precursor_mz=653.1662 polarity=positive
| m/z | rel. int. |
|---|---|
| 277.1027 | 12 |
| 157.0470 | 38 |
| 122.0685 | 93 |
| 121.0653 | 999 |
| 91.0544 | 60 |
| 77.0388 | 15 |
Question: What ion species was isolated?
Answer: [2M+H]+
Question: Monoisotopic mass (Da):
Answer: 326.0788
Question: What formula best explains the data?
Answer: C16H16F2O3S
Question: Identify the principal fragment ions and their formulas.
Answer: 121.0653 C8H9O+; 91.0544 C7H7+
Question: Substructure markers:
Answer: 91.0544 = benzyl/tropylium
Question: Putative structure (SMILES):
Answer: COc1cccc(CS(=O)Cc2cccc(OC(F)F)c2)c1
Question: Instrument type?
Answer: Bruker timsTOF Pro 2
Question: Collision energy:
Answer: 60 eV
Question: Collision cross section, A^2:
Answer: 241.2
